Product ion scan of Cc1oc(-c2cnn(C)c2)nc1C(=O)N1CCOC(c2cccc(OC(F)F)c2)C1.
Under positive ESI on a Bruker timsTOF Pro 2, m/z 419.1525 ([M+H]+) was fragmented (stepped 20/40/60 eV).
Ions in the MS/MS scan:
STRONG (> 30 %): 120.056, 162.067, 190.062, 233.104, 419.153
MEDIUM (5–30 %): 93.045, 148.051, 208.072, 212.089, 234.101, 399.147
WEAK (≤ 5 %): 109.040, 144.081, 189.078, 351.145
Ion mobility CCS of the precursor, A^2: 190.2
